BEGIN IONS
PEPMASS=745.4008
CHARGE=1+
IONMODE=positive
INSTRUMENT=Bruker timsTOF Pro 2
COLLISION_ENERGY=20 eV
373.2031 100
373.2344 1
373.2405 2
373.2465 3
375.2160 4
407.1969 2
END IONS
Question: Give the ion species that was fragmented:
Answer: [2M+H]+
Question: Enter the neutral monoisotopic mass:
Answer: 372.1962
Question: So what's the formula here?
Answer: C20H25FN4O2
Question: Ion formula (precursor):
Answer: C40H51F2N8O4+
Question: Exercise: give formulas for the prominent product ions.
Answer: 373.2031 C20H26FN4O2+
